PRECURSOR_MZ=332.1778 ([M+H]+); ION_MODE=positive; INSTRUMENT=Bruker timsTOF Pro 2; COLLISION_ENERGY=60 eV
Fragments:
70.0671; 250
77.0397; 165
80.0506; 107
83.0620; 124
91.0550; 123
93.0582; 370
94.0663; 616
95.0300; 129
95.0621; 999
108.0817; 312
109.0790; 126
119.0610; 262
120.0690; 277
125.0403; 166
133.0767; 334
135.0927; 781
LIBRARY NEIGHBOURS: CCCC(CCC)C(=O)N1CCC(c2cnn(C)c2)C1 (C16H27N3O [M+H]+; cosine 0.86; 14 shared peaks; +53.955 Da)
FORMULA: C18H22FN3O2
FRAGMENTS: 125.0403 C7H6FO+, 95.0300 C6H4F+, 83.0620 C4H7N2+, 70.0671 C4H8N+
DIAGNOSTIC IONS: 70.0671 = pyrrolinium (proline/pyrrolidine immonium)
SMILES: Cn1cc(C2CCCN2C(=O)CCCOc2cccc(F)c2)cn1
NAME: 4-(3-fluorophenoxy)-1-[2-(1-methyl-1H-pyrazol-4-yl)pyrrolidin-1-yl]butan-1-one
